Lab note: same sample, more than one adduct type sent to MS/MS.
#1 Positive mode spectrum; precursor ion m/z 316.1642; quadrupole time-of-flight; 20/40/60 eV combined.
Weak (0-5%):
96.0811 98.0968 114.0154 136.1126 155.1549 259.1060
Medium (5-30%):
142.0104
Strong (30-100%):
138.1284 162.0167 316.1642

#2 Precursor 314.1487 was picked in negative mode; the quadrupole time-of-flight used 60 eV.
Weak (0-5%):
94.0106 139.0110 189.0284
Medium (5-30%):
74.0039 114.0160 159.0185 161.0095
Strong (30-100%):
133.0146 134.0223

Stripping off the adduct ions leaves 315.1569 from 316.1642 as [M+H]+; 315.1560 from 314.1487 as [M-H]-.
Q: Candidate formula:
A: C15H20F3N3O
Q: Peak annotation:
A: from the [M-H]- precursor, 161.0095 C6H2F3NO-, 134.0223 C5H3F3N-, 133.0146 C5H2F3N-, 114.0160 C5H2F2N-, 74.0039 C5N-
Q: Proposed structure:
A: O=C(NCC1CCN(C2CC2)CC1)c1c[nH]c(C(F)(F)F)c1
